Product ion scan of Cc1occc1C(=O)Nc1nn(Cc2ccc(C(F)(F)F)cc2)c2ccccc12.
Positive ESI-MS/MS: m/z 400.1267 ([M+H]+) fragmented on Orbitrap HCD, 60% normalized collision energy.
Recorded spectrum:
ABUNDANT, 30-100%: 109.0283 [C6H5O2+]. LESS ABUNDANT, 5-30%: 159.0418 [C8H6F3+]. LOW ABUNDANCE, 0-5%: 83.0489 [C5H7O+]	130.0400 [C7H4N3+]	133.0636 [C7H7N3+].
